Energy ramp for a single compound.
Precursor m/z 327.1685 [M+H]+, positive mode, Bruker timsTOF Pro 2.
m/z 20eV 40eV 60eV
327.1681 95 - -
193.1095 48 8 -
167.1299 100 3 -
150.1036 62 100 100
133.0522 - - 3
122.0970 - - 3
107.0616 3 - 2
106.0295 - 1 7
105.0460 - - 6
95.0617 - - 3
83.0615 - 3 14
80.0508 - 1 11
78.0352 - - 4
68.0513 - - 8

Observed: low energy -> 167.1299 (C8H15N4+) base peak; high energy -> 150.1036 (C8H12N3+) base peak.
Question: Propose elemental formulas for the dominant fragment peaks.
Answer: 193.1095 C9H13N4O+; 167.1299 C8H15N4+; 150.1036 C8H12N3+; 83.0615 C4H7N2+; 80.0508 C5H6N+
Question: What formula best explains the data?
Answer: C15H18N8O
Question: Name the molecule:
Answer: 1-(1H-1,2,3-benzotriazol-5-yl)-3-{2-ethyl-5H,6H,7H,8H-[1,2,4]triazolo[1,5-a]pyridin-8-yl}urea
Question: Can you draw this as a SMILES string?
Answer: CCc1nc2n(n1)CCCC2NC(=O)Nc1ccc2[nH]nnc2c1
